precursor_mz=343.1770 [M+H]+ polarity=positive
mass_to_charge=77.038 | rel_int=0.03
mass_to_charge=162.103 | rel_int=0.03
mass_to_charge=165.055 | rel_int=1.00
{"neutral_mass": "342.1692", "formula": "C18H22N4O3", "smiles": "COc1cc(CNC2CCCN(c3ncccn3)C2)cc2c1OCO2", "name": "N-[(7-methoxy-1,3-dioxaindan-5-yl)methyl]-1-(pyrimidin-2-yl)piperidin-3-amine", "instrument": "Bruker timsTOF Pro 2", "collision_energy": "40 eV", "ccs": "179.9"}
